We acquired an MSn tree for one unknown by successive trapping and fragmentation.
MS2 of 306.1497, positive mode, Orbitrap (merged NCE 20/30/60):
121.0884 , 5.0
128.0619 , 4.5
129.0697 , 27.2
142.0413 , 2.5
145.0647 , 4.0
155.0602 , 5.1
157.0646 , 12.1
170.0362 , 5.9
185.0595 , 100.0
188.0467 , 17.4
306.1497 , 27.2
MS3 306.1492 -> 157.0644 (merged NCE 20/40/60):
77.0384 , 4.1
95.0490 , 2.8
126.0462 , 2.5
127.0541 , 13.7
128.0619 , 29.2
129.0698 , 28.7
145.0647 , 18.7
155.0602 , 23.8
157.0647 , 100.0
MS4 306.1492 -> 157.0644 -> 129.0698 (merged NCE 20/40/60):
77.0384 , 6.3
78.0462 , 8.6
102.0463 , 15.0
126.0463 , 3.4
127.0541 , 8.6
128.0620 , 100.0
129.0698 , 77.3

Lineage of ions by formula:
C20H20NO2+ -(C9H11NO)-> C11H9O+ -(CO)-> C10H9+
- Which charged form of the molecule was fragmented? [M+H]+
- Which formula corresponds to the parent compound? C20H19NO2
- Connectivity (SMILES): COc1c(C(=O)Nc2ccc(C)cc2C)ccc2ccccc12
